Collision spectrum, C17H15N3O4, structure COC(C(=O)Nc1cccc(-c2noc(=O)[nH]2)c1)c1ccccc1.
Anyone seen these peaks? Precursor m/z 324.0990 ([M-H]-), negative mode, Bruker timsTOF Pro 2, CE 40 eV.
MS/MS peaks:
158.036 100
131.049 74
281.094 36
175.038 27
202.026 23
175.043 7
104.037 3
143.027 3
117.055 2
324.098 2
280.107 2
115.031 2
249.066 2
Ion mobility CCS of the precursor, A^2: 189.2
